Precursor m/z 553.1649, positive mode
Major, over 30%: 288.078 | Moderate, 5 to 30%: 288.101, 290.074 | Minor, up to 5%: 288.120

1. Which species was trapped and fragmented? [2M+Na]+
2. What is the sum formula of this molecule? C12H15N3O2S
3. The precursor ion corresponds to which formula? C24H30N6NaO4S2+
4. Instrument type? Bruker timsTOF Pro 2
5. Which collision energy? 20/40/60 eV combined
6. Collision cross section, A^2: 237.1
